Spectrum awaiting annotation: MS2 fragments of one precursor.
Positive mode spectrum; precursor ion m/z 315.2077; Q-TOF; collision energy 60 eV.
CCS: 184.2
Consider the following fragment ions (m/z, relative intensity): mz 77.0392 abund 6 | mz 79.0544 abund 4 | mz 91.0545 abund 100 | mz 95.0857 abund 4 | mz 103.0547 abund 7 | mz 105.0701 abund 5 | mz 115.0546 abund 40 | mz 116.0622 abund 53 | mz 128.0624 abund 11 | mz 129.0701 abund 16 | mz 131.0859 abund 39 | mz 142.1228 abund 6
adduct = [M+H]+
formula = C19H26N2O2
smiles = O=C(NCc1ccc(C2CC2)cc1)N1CCC(C2CCOC2)C1
